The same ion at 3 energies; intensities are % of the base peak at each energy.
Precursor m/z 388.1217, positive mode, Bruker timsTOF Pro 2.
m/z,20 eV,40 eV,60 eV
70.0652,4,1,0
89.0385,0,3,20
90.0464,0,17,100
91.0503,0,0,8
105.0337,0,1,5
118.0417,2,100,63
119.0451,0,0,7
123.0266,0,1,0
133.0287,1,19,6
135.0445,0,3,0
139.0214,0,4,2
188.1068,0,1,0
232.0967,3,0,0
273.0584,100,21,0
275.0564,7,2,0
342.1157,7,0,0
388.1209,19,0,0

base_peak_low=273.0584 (C15H13O3S+); base_peak_high=90.0464 (C7H6+)
1. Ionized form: [M+H]+
2. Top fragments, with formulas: 273.0584 C15H13O3S+, 118.0417 C8H6O+, 90.0464 C7H6+, 89.0385 C7H5+
3. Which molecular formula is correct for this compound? C20H21NO5S
4. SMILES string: Cc1ccc(S(=O)(=O)Cc2ccc(C(=O)N3CCCC3C(=O)O)cc2)cc1
5. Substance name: 1-{4-[(4-methylbenzenesulfonyl)methyl]benzoyl}pyrrolidine-2-carboxylic acid
